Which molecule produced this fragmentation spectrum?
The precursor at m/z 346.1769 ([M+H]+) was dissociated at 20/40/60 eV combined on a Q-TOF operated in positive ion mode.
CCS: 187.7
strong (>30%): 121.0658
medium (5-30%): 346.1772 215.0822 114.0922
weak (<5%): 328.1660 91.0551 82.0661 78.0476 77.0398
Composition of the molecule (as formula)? C18H23N3O4
In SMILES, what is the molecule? c1nn(Cc2ccc(OC)cc2)cc1C(=O)N1CC(OC)CC1CO
